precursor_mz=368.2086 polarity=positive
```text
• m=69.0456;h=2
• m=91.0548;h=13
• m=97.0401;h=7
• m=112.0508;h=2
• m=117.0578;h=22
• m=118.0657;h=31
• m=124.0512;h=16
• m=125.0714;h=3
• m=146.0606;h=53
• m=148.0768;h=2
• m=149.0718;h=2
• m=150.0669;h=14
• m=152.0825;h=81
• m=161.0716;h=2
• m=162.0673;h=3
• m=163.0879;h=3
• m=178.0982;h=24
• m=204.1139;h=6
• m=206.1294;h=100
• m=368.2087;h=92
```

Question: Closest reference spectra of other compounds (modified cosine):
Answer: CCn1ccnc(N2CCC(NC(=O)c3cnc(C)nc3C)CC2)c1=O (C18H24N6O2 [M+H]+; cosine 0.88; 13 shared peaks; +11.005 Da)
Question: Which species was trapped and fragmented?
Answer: [M+H]+
Question: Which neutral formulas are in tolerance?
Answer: C20H25N5O2 (+1.4 ppm), C17H26FN5O3 (-1.8 ppm), C20H33NOS2 (+2.6 ppm), C17H35ClNO3P (-8.1 ppm); 35 CHNOPSFCl formulas within 10 ppm
Question: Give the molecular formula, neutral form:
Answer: C20H25N5O2
Question: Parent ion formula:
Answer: C20H26N5O2+
Question: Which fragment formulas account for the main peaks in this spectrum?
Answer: 206.1294 C11H16N3O+; 152.0825 C7H10N3O+; 146.0606 C9H8NO+
Question: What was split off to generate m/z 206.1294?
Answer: C9H10N2O
Question: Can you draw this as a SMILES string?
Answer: CCn1ccnc(N2CCC(NC(=O)c3cccnc3C3CC3)CC2)c1=O
Question: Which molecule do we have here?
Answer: 2-cyclopropyl-N-[1-(4-ethyl-3-oxo-3,4-dihydropyrazin-2-yl)piperidin-4-yl]pyridine-3-carboxamide
Question: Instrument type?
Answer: Bruker timsTOF Pro 2
Question: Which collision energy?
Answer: stepped 20/40/60 eV
Question: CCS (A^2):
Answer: 190.7
